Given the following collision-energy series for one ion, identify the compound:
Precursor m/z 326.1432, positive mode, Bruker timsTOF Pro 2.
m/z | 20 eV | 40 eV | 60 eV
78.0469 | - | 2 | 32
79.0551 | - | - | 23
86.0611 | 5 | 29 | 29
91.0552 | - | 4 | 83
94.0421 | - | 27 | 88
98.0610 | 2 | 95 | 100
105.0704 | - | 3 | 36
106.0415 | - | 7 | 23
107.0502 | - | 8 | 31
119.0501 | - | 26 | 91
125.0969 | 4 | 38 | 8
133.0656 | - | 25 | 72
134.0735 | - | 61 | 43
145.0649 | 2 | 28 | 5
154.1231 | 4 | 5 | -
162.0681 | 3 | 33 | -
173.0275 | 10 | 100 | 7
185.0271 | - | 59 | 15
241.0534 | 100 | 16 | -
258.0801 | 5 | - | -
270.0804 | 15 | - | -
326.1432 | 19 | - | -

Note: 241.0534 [C11H13O4S+] is the top peak at low CE, replaced by 98.0610 [C5H8NO+] once the energy is high.
{"adduct": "[M+H]+", "formula": "C16H23NO4S", "smiles": "CC1(C)CCN1C(=O)CCCOc1ccc(S(C)(=O)=O)cc1"}
